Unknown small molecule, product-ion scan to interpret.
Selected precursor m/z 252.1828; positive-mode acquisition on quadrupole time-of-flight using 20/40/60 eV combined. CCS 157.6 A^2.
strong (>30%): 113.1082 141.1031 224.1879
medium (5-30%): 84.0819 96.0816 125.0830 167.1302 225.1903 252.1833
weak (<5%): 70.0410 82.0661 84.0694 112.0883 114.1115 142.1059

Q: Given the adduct [M+H]+, what is the neutral mass? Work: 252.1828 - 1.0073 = 251.1755 Da.
Even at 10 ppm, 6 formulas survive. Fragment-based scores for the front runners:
C9H22FN5O2 -0.9 ppm, 65%
C10H26N3O2P -2.9 ppm, 71%
C12H21N5O +3.6 ppm, 96%
C9H25N5OS -9.8 ppm, 38%
Best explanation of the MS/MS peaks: C12H21N5O (+3.6 ppm, RDBE 5).
Fragment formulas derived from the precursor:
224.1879 C11H22N5+, loss of carbon monoxide (CO)
167.1302 C8H15N4+, loss of C4H7NO
141.1031 C7H13N2O+, loss of C5H9N3
113.1082 C6H13N2+, loss of C6H9N3O
84.0819 C5H10N+, loss of C7H12N4O
The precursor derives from 3-ethyl-4-{[1-(propan-2-yl)-1H-1,2,4-triazol-5-yl]methyl}piperazin-2-one (C12H21N5O), SMILES CCC1C(=O)NCCN1Cc1ncnn1C(C)C.
